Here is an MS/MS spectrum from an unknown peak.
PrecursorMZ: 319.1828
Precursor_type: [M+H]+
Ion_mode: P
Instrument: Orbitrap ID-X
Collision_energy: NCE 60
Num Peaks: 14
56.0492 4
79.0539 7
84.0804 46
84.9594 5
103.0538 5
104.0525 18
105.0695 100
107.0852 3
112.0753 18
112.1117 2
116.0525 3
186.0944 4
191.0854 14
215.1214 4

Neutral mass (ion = [M+H]+): 319.1828 - 1.0073 = 318.1755 Da.
Mass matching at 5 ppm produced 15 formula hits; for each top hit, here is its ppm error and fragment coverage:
C11H23FN8S +1.5 ppm, 80%
C18H26N2OS -3.3 ppm, 90%
C18H23FN2O2 +3.7 ppm, 79%
Peak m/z 112.0753 is consistent with C6H10NO+, a subformula of C18H26N2OS but not of C11H23FN8S.
Scoring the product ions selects C18H26N2OS (mass error -3.3 ppm, RDBE 7).
MS2 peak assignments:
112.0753 C6H10NO+, loss of C12H17NS
105.0695 C8H9+, loss of C10H18N2OS
104.0525 C4H10NS+, loss of C14H17NO
103.0538 C8H7+, loss of C10H20N2OS
84.0804 C5H10N+, loss of C13H17NOS; tetrahydropyridinium (piperidine type)
79.0539 C6H7+, loss of C12H20N2OS
56.0492 C3H6N+, loss of C15H21NOS
We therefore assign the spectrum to CC(c1ccccc1)N1CCCC(C(=O)N2CCSCC2)C1, a compound of formula C18H26N2OS.
Configuration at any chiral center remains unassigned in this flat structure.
